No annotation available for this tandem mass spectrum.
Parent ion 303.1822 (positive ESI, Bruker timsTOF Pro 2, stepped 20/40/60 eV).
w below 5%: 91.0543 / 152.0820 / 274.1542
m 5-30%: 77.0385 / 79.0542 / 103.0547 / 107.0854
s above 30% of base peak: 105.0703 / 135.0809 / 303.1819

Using [M+H]+, the arithmetic 303.1822 - 1.0073 gives 302.1749 Da for M.
My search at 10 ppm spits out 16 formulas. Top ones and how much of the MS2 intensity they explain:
C13H23FN4O3 -1.6 ppm, 95%
C16H22N4O2 +2.1 ppm, 100%
C14H27N2O3P -3.3 ppm, 95%
C11H23ClN8 +5.0 ppm, 95%
C9H19FN10O +7.2 ppm, 100%
Rather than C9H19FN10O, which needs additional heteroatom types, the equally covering C16H22N4O2 is selected (+2.1 ppm, RDBE 8).
Here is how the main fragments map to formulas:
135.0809 C9H11O+, loss of C7H12N4O
105.0703 C8H9+, loss of C8H14N4O2
103.0547 C8H7+, loss of C8H16N4O2
79.0542 C6H7+, loss of C10H16N4O2
77.0385 C6H5+, loss of C10H18N4O2; phenyl
Identified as rac-[(2-methoxy-5-methylphenyl)methyl]({[(2R,3R)-2-(1H-1,2,4-triazol-5-yl)oxolan-3-yl]methyl})amine (C16H22N4O2); SMILES: COc1ccc(C)cc1CNCC1CCOC1c1ncn[nH]1
